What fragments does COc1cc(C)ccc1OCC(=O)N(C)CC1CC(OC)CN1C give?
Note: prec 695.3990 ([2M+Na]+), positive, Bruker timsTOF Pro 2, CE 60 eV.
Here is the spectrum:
94.0656 2%, 96.0433 4%, 128.1080 7%, 136.0751 4%, 150.0896 10%, 164.0694 2%, 181.1315 29%, 191.1166 19%, 199.1452 100%, 201.0539 3%, 221.1274 48%, 359.1952 66%
Ion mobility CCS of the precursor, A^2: 264.4
